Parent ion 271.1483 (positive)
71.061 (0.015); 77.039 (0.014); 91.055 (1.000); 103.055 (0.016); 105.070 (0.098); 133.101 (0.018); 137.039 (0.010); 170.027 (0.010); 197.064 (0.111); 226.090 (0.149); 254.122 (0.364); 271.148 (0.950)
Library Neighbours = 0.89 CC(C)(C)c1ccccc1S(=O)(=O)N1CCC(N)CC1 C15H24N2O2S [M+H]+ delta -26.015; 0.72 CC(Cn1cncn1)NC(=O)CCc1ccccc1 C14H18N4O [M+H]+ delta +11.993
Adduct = [M+H]+
Candidate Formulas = C21H18 (+0.6 ppm), C13H22N2O2S (+3.1 ppm), C9H22N2O7 (-6.2 ppm); 16 CHNOPSFCl formulas within 10 ppm
Formula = C13H22N2O2S
Precursor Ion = C13H23N2O2S+
Fragments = 254.122 C13H20NO2S+, 226.090 C11H16NO2S+, 197.064 C10H13O2S+
Smiles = CC(C)(C)c1ccccc1S(=O)(=O)NCCCN
Name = N-(3-aminopropyl)-2-tert-butylbenzene-1-sulfonamide
Instrument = Bruker timsTOF Pro 2
Collision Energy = 20/40/60 eV combined
Ccs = 167.4
